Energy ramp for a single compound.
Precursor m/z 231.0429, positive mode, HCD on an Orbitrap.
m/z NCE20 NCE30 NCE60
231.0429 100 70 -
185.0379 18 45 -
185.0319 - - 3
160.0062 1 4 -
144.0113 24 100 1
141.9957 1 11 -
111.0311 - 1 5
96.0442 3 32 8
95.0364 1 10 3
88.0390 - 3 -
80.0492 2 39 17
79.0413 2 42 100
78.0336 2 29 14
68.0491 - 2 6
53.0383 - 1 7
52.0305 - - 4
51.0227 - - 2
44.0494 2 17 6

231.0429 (C8H11N2O4S+) dominates at low energy and 79.0413 (C5H5N+) at high energy.
What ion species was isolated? [M+H]+. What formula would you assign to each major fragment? 185.0379 C7H9N2O2S+, 144.0113 C5H6NO2S+, 141.9957 C5H4NO2S+, 80.0492 C5H6N+, 79.0413 C5H5N+, 78.0336 C5H4N+, 44.0494 C2H6N+. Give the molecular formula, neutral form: C8H10N2O4S. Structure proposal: CN(CC(=O)O)S(=O)(=O)c1cccnc1.
